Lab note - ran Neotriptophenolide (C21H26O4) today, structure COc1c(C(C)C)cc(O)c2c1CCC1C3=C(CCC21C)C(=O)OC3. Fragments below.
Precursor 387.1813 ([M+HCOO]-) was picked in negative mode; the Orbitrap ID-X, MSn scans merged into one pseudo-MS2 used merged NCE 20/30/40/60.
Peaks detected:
over 30%: 311.1287 [C19H19O4-] 326.1524 [C20H22O4-] 341.1770 [C21H25O4-]
5 to 30%: 267.0661 267.1389 [C18H19O2-] 268.0740 [C16H12O4-]
up to 5%: 203.1076 [C13H15O2-] 223.0764 [C15H11O2-] 252.1154 [C17H16O2-] 253.0505
